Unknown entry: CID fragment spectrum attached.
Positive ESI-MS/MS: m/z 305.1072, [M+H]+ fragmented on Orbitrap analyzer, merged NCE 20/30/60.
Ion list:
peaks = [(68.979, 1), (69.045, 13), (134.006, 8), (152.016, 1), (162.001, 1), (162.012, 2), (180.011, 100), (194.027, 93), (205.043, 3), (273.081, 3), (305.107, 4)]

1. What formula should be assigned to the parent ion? C14H17N4O2S+
2. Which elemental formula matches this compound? C14H16N4O2S
3. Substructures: ester; methoxy; secondary amine; thiophene; imidazole
4. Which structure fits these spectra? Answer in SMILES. COC(=O)c1cc2cc(CNCCn3ccnc3)sc2[nH]1
